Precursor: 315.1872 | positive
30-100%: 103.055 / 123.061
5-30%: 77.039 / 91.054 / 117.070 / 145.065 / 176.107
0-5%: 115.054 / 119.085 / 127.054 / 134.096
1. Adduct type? [M+H]+
2. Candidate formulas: C11H25ClF2N6 (+0.6 ppm), C19H23FN2O (+1.5 ppm), C12H20F2N8 (+6.4 ppm), C14H26N4O2S (+7.2 ppm), C15H29ClF2O2 (-7.9 ppm); 23 CHNOPSFCl formulas within 10 ppm
3. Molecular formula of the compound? C19H23FN2O
4. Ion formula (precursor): C19H24FN2O+
5. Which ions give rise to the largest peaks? 176.107 C11H14NO+; 123.061 C8H8F+; 117.070 C9H9+; 103.055 C8H7+; 91.054 C7H7+
6. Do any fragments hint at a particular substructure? 91.054 = benzyl/tropylium; 77.039 = phenyl
7. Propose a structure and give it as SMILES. CC(c1ccccc1F)N(C)C(=O)CCC(N)c1ccccc1
8. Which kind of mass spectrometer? Bruker timsTOF Pro 2
9. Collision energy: 40 eV
10. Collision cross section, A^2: 177.8
